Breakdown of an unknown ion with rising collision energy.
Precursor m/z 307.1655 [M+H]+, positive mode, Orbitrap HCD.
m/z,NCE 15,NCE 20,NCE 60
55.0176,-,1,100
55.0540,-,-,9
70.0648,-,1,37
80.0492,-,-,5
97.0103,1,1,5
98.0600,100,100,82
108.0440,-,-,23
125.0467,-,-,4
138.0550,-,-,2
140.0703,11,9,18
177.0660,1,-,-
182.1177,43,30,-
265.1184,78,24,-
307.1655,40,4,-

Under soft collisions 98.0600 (C5H8NO+) leads; under hard collisions 55.0176 (C3H3O+) leads.
{"formula": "C16H22N2O4", "smiles": "COc1cc(NC(=O)C2CCCC(=O)N2)ccc1OC(C)C"}
